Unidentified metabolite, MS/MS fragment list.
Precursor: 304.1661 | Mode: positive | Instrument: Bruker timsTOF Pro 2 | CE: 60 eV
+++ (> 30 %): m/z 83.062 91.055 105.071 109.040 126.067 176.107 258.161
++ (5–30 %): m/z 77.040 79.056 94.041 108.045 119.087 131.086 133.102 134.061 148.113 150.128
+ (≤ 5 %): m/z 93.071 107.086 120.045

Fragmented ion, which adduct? [M+H]+. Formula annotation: C16H21N3O3. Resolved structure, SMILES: Cn1nccc1C(=O)NC1(C(=O)O)C2CC3CC(C2)CC1C3.
